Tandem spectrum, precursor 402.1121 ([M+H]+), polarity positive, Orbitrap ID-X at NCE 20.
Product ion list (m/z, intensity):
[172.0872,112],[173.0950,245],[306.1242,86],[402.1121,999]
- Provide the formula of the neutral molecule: C19H19N3O5S
- What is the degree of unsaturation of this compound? 12
- SMILES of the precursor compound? COC(=O)c1ccc(S(=O)(=O)Nc2cc(C)nn2-c2ccccc2)cc1OC
